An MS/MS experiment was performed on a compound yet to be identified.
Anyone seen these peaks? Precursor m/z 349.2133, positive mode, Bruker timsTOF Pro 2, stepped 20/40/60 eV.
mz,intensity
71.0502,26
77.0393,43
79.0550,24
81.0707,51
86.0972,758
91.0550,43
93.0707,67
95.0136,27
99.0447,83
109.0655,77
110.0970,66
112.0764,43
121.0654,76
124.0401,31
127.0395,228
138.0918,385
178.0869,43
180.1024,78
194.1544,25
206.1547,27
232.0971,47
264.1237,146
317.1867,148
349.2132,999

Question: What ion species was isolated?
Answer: [M+H]+
Question: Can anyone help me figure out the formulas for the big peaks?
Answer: 138.0918 C8H12NO+; 127.0395 C6H7O3+; 86.0972 C5H12N+
Question: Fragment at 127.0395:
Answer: C6H7O3+
Question: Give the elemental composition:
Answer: C19H28N2O4
Question: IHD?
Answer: 7
Question: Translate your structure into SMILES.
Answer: COC(=O)C1CC1C(=O)N1CCC2(CC1)CC2C(=O)N1CCCCC1
Question: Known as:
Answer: methyl 2-[1-(piperidine-1-carbonyl)-6-azaspiro[2.5]octane-6-carbonyl]cyclopropane-1-carboxylate
